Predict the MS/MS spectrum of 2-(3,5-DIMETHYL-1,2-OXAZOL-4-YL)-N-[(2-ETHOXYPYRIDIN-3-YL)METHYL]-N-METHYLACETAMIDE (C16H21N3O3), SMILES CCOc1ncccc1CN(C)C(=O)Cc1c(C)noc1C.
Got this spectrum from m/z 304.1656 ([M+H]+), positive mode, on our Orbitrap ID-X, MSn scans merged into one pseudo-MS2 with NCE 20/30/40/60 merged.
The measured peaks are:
43.018 40
51.023 61
53.039 601
58.029 133
65.038 71
68.049 35
70.065 49
78.034 68
80.049 813
92.049 38
96.044 88
108.044 999
110.060 102
112.076 41
136.076 332
139.086 52
169.097 240
197.128 30
276.135 46
304.166 186
